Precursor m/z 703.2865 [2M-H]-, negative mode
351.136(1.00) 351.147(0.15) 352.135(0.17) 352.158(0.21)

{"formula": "C17H24N2O4S", "instrument": "Bruker timsTOF Pro 2", "collision_energy": "stepped 20/40/60 eV", "ccs": "248.8"}
